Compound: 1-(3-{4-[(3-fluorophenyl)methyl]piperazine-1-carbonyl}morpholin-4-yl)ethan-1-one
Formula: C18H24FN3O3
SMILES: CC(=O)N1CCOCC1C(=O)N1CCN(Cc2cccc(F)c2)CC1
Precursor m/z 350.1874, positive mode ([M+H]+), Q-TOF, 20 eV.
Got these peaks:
strong (>30%): 128.0711 156.0662
medium (5-30%): 86.0608 195.1299 350.1882
